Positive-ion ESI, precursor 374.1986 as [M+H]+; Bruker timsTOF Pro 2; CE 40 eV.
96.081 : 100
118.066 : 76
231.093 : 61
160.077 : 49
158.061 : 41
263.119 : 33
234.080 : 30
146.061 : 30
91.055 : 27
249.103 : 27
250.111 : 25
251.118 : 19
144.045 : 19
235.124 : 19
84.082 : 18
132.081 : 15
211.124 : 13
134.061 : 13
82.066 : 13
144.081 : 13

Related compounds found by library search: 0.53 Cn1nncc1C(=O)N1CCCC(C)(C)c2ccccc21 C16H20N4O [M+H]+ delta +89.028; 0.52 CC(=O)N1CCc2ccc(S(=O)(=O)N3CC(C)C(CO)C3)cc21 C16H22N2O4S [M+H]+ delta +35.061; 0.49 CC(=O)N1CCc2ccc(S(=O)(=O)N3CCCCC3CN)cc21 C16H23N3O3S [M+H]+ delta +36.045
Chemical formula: C22H23N5O
Major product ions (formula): 234.080 C13H8N5+; 158.061 C10H8NO+; 146.061 C9H8NO+; 118.066 C8H8N+; 96.081 C6H10N+
Identify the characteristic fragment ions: 91.055 = benzyl/tropylium
SMILES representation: C1CC2CN(C(=O)c3cn(-c4ccc(C)cc4)nn3)c3ccccc3CN2C1
